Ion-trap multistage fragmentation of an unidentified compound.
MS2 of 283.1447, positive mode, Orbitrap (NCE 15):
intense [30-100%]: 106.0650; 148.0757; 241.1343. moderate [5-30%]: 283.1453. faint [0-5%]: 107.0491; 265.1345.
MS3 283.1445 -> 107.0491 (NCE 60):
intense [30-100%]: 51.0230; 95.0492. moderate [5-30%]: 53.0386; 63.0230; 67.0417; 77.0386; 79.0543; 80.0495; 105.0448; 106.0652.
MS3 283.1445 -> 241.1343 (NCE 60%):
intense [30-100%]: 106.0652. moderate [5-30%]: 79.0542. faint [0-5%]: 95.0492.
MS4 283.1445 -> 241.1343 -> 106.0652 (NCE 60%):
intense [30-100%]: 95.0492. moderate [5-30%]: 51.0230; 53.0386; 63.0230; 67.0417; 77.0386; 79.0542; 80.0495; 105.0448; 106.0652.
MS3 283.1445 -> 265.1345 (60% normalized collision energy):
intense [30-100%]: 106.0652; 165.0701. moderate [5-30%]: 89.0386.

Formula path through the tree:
C17H19N2O2+ -(C2H2O)-> C15H17N2O+ -(C8H9NO)-> C7H8N+
C17H19N2O2+ -(H2O)-> C17H17N2O+
Adduct	[M+H]+
Formula	C17H18N2O2
Class	Diphenylmethanes
Smiles	CC(=O)Nc1ccc(Cc2ccc(NC(C)=O)cc2)cc1
Name	4',4''-Methylenebis(acetanilide)
